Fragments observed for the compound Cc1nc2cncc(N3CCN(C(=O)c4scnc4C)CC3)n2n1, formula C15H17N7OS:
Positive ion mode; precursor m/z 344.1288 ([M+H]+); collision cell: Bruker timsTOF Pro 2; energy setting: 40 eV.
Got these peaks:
over 30% at m/z 126.0015, 195.0595.
5 to 30% at m/z 98.0059, 152.0170, 176.0938, 344.1290.
up to 5% at m/z 108.0559, 123.0669, 124.0218, 151.0324, 197.0556.
